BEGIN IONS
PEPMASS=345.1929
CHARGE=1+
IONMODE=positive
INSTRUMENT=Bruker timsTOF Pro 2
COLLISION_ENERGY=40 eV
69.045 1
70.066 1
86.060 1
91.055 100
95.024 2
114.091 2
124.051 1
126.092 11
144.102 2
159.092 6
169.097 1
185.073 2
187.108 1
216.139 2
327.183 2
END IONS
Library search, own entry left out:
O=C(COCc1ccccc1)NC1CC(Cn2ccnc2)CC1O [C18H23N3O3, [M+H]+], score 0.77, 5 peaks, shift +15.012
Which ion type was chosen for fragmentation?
[M+H]+
Formula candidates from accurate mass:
C18H24N4O3 (+2.3 ppm), C12H26F2N4O5 (-4.4 ppm), C15H30F2O4S (+6.8 ppm), C13H30F2N4S2 (-6.9 ppm), C15H28N4O3S (-7.5 ppm); 41 CHNOPSFCl formulas within 10 ppm
Determine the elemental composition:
C18H24N4O3
What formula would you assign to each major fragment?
159.092 C10H11N2+, 126.092 C7H12NO+, 91.055 C7H7+
Is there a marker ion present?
91.055 = benzyl/tropylium
What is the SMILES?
CC1COCC(CO)(CNC(=O)c2ncc[nH]2)N1Cc1ccccc1
Give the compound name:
N-{[(3S,5R)-4-benzyl-3-(hydroxymethyl)-5-methylmorpholin-3-yl]methyl}-1H-imidazole-2-carboxamide
